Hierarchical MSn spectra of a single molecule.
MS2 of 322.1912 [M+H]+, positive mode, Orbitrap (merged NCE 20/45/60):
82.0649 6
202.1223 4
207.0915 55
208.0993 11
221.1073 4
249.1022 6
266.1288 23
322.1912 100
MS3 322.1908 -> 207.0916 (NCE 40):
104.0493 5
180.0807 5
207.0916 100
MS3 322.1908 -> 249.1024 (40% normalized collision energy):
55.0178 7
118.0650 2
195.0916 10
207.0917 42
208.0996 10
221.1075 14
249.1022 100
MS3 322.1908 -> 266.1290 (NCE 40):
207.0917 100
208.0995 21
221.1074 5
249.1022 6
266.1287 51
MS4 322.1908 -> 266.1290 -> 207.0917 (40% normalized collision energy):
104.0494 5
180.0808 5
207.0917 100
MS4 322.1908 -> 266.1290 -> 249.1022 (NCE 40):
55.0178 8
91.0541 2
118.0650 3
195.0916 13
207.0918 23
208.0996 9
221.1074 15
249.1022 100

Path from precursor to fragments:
C20H24N3O+ -(C6H13NO)-> C14H11N2+
C20H24N3O+ -(C4H11N)-> C16H13N2O+
C20H24N3O+ -(C4H8)-> C16H16N3O+ -(C2H5NO)-> C14H11N2+
C20H24N3O+ -(C4H8)-> C16H16N3O+ -(H3N)-> C16H13N2O+
Question: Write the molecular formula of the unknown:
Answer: C20H23N3O
Question: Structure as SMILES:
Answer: CC(C)(C)NC(=O)CCc1ccc2nc(-c3ccccc3)[nH]c2c1
